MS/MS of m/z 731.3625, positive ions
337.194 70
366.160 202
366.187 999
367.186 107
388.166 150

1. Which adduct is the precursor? [2M+H]+
2. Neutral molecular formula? C18H27N3O3S
3. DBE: 7
4. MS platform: Bruker timsTOF Pro 2
5. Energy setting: 20 eV
6. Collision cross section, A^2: 257.7
